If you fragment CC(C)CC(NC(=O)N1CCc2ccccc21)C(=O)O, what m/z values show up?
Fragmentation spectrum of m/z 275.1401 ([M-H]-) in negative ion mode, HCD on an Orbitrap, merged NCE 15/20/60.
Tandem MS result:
≤ 5 %: 118.065. 5–30 %: 41.998; 66.034; 82.065; 113.060; 116.050; 275.138. > 30 %: 156.065.
